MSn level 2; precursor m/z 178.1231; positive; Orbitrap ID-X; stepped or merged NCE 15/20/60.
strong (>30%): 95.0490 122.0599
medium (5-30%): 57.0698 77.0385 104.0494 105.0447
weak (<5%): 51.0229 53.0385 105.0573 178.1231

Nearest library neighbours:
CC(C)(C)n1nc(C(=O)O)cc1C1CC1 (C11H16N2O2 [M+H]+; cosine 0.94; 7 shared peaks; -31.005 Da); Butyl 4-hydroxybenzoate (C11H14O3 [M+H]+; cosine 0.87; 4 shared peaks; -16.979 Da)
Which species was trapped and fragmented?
[M+H]+
Neutral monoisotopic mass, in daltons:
177.1154
Possible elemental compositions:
C11H15NO (+2.6 ppm), C8H16FNO2 (-3.9 ppm)
Elemental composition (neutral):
C11H15NO
Annotate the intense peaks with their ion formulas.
122.0599 C7H8NO+, 104.0494 C7H6N+, 57.0698 C4H9+
Chemical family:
Benzene and substituted derivatives
SMILES:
CC(C)(C)[N+]([O-])=Cc1ccccc1
Can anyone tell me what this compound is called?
n-tert-butyl-alpha-phenylnitrone
